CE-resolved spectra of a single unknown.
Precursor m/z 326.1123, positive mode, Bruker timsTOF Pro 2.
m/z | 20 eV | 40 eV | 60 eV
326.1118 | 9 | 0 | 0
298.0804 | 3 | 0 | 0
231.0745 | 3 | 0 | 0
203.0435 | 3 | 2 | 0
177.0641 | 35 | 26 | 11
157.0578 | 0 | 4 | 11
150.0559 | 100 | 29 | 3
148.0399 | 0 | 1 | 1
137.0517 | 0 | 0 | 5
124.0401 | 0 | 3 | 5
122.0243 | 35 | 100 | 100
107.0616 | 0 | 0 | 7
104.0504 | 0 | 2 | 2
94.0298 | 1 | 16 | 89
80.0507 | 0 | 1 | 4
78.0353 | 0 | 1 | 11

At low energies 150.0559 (C8H8NO2+) dominates the spectrum; 122.0243 (C6H4NO2+) does so at high energies.
Question: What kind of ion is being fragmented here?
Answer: [M+H]+
Question: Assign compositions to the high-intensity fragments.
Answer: 177.0641 C7H8F3N2+, 150.0559 C8H8NO2+, 122.0243 C6H4NO2+
Question: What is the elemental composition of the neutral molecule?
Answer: C15H14F3N3O2
Question: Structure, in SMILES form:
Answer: CCOc1ncccc1C(=O)N(CC(F)(F)F)c1ccccn1
Question: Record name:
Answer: 2-ethoxy-N-(pyridin-2-yl)-N-(2,2,2-trifluoroethyl)pyridine-3-carboxamide
